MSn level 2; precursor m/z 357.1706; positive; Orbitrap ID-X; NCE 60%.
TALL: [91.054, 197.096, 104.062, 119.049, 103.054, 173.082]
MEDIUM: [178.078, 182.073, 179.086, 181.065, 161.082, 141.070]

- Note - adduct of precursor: [M+H]+
- Uncharged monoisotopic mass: 356.1637
- Formula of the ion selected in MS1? C22H21N4O+
- Exercise: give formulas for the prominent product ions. 197.096 C14H13O+, 182.073 C13H10O+, 178.078 C14H10+, 173.082 C9H9N4+, 119.049 C8H7O+, 104.062 C8H8+, 103.054 C8H7+, 91.054 C7H7+
- Which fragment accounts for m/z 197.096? C14H13O+
- Mass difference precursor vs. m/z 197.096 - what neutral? C8H8N4
- Signature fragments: 91.054 = benzyl/tropylium
- Based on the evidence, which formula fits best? C22H20N4O
- Sum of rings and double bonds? 15
- Identify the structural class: Diphenylethers
- Functional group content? aniline nitrogen; benzene ring; pyrimidine
- Elucidated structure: Nc1ccc2ncnc(NCCc3ccc(Oc4ccccc4)cc3)c2c1
